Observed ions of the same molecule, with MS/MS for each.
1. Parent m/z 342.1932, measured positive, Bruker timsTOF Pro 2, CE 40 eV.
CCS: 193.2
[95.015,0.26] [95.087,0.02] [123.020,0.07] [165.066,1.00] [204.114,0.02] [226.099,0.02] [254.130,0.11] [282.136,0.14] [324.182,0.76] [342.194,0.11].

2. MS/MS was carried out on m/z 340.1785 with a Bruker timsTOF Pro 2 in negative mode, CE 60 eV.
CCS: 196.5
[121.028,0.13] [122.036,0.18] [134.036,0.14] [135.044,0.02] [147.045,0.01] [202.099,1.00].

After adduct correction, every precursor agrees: 341.1859 from 342.1932 as [M+H]+, 341.1858 from 340.1785 as [M-H]-.
- Based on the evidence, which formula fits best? C18H23N5O2
- Major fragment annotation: from the [M-H]- precursor, 202.099 C11H12N3O-, 134.036 C6H4N3O-, 122.036 C5H4N3O-
- 2D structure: CCCn1nc(C(=O)Nc2cc(C3CC4CCC3C4)[nH]n2)ccc1=O
